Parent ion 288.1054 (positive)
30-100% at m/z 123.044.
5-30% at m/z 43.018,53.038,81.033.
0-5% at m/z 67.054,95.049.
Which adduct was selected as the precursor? [M+H-H2O]+
Exact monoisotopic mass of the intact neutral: 305.1086
Determine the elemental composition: C16H19NO3S
What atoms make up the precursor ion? C16H18NO2S+
MS2 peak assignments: 123.044 C7H7O2+; 81.033 C5H5O+; 53.038 C4H5+; 43.018 C2H3O+
Which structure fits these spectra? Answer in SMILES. Cc1cc(C(=O)NCC2(O)CCCc3sccc32)c(C)o1
MS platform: Orbitrap ID-X
CE: 60% (normalized)
